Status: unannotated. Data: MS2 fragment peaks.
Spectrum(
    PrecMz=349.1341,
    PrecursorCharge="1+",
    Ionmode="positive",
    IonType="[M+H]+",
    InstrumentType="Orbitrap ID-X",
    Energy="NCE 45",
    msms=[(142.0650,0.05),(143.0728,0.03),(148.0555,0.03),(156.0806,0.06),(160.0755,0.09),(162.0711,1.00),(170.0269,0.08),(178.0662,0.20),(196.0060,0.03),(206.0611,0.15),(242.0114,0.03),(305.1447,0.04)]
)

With [M+H]+ as the ion type, we get M = 349.1341 - 1.0073 = 348.1268.
Taking C21H17FN2O2 from the 44 candidates at 5 ppm (-1.7 ppm error, RDBE 14).
Key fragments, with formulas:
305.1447 C20H18FN2+, loss of carbon dioxide (CO2)
206.0611 C11H9FNO2+, loss of C10H9N
178.0662 C10H9FNO+, loss of C11H9NO
162.0711 C10H9FN+, loss of C11H9NO2
160.0755 C10H10NO+, loss of C11H8FNO
156.0806 C11H10N+, loss of C10H8FNO2
142.0650 C10H8N+, loss of C11H10FNO2
Which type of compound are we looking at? Indolyl carboxylic acids and derivatives
Taken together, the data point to Cc1c(Cc2ccc3ccccc3n2)c2cc(F)ccc2n1CC(=O)O (C21H17FN2O2).
